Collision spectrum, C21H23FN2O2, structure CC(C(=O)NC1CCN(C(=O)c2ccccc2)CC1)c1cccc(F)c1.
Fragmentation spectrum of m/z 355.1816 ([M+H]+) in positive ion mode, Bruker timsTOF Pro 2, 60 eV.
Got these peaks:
123.0612;9(C8H8F+)  105.0340;100(C7H5O+)  103.0546;12(C8H7+)  77.0387;87(C6H5+)
Ion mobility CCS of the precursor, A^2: 187.3
